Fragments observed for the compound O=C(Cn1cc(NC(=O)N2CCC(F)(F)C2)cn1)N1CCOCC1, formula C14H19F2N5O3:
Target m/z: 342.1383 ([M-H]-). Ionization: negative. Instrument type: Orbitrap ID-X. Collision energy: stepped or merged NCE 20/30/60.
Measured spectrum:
high, >30%: 166.0257 235.0834 322.1316 342.1378
mid, 5-30%: 66.0346 81.0327 92.0251 96.0563 107.0120 108.0199 120.0200 148.0152 150.0467
low, <5%: 41.9981 84.0251 86.0410 95.0245 193.0524 194.0610 258.0438
